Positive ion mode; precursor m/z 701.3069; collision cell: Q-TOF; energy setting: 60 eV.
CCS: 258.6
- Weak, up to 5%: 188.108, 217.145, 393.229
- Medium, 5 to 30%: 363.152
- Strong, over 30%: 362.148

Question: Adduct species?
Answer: [2M+Na]+
Question: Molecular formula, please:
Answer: C19H21N3O3
Question: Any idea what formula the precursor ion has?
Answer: C38H42N6NaO6+
Question: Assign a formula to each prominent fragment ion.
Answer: 362.148 C19H21N3NaO3+
Question: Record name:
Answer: 2-(1-{1H,4H,5H,6H-cyclopenta[c]pyrazole-3-carbonyl}piperidin-4-yl)benzoic acid
Question: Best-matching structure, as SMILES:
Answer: O=C(O)c1ccccc1C1CCN(C(=O)c2n[nH]c3c2CCC3)CC1
